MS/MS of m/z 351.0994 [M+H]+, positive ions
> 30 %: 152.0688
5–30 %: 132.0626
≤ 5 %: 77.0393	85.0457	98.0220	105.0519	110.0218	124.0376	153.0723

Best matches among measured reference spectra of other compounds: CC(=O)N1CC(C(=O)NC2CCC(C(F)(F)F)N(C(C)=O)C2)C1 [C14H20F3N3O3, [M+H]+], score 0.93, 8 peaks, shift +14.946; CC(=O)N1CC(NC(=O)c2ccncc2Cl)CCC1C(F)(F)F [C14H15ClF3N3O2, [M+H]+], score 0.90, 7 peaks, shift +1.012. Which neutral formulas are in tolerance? C19H23ClS2 (-2.4 ppm), C14H17F3N2O3S (+2.6 ppm), C12H19F5N2S2 (+3.3 ppm), C14H20F2N2O2S2 (-3.7 ppm); 116 CHNOPSFCl formulas within 10 ppm. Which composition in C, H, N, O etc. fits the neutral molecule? C14H17F3N2O3S. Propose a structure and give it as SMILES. FC(F)(F)C1CCC(NS(=O)(=O)c2ccccc2)CN1C(C)=O. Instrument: Bruker timsTOF Pro 2. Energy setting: 40 eV. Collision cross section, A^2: 178.9.
